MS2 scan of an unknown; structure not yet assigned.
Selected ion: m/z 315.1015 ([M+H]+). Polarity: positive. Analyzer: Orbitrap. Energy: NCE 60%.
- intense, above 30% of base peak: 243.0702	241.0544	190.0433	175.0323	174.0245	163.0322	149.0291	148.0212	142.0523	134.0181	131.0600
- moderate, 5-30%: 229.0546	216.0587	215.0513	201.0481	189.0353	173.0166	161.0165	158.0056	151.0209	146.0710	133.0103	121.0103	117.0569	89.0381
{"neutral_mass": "314.0950", "precursor_ion": "C14H15N6OS+", "fragments": "201.0481 C11H9N2S+, 175.0323 C9H7N2S+, 174.0245 C9H6N2S+, 173.0166 C9H5N2S+, 158.0056 C9H4NS+", "formula": "C14H14N6OS", "rdbe": "11", "groups": "aniline nitrogen, benzene ring, morpholine, thiazole", "smiles": "n1(-c2cccc(-c3csc(N4CCOCC4)n3)c2)cnnn1"}
